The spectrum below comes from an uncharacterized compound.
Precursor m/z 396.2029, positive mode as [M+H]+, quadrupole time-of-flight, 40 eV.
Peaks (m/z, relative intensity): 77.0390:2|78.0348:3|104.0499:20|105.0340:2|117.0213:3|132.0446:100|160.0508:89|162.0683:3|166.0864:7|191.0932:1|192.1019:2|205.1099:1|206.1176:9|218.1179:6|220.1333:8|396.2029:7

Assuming [M+H]+, subtracting the adduct gives 396.2029 - 1.0073 = 395.1956 Da for the neutral.
formula_candidates=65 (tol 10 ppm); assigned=C21H25N5O3; error=-0.3 ppm; rdbe=12
Product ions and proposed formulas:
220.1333 C13H18NO2+, loss of C8H8N4O
218.1179 C13H16NO2+, loss of C8H10N4O
206.1176 C12H16NO2+, loss of C9H10N4O
166.0864 C9H12NO2+, loss of C12H14N4O
160.0508 C8H6N3O+, loss of C13H20N2O2
132.0446 C8H6NO+, loss of C13H20N4O2
104.0499 C7H6N+, loss of C14H20N4O3
This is N-{[1-(3,5-dimethoxyphenyl)pyrrolidin-3-yl]methyl}-1-methyl-1H-1,2,3-benzotriazole-5-carboxamide (C21H25N5O3): COc1cc(OC)cc(N2CCC(CNC(=O)c3ccc4c(c3)nnn4C)C2)c1
